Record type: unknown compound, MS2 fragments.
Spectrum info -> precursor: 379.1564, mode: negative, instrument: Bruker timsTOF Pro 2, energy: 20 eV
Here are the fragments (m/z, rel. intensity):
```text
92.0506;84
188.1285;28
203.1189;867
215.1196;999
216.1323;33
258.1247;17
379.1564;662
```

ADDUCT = [M-H]-
FORMULA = C21H21FN4O2
RDBE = 13
SMILES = O=C(Nc1ccccc1)C1CCCN(Cc2nc(-c3ccc(F)cc3)no2)C1
